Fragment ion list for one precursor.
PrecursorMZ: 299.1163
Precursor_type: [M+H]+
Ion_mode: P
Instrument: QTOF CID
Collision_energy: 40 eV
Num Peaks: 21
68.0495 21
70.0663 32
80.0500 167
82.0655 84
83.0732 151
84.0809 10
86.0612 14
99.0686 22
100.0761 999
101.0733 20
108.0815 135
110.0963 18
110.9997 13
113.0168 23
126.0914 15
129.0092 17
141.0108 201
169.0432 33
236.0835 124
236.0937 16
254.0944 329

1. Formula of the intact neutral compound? C14H19ClN2O3
2. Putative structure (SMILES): NC(=O)C1CC(O)CN1CCCOc1ccc(Cl)cc1
